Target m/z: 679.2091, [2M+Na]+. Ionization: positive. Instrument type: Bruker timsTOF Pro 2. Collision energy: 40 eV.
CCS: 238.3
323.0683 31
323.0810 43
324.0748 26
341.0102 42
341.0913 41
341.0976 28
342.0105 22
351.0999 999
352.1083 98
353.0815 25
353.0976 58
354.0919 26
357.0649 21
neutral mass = 328.1093
formula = C14H20N2O5S
smiles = CS(=O)(=O)c1ccc(OCCNC(=O)N2CCOCC2)cc1
